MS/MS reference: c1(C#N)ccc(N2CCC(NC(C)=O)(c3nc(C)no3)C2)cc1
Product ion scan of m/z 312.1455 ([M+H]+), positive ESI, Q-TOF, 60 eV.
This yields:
83.025 53
115.055 32
129.046 37
131.061 87
142.066 39
168.068 27
169.077 100
186.105 23
